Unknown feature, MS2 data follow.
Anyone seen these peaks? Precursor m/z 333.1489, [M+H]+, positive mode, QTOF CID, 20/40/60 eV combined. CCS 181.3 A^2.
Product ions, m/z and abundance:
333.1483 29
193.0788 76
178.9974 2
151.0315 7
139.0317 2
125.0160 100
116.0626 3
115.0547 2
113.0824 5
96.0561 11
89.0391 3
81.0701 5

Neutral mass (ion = [M+H]+): 333.1489 - 1.0073 = 332.1416 Da.
formula_candidates=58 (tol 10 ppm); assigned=C17H21ClN4O; error=+3.7 ppm; rdbe=9
How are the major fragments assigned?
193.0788 C12H14Cl+, loss of C5H8N4O
151.0315 C9H8Cl+, loss of C8H14N4O
125.0160 C7H6Cl+, loss of C10H16N4O; chlorobenzyl
113.0824 C4H9N4+, loss of C13H13ClO
96.0561 C4H6N3+, loss of C13H16ClNO
81.0701 C6H9+, loss of C11H13ClN4O
The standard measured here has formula C17H21ClN4O and structure CC(NC(=O)C1(c2cccc(Cl)c2)CCCCC1)c1nc[nH]n1.
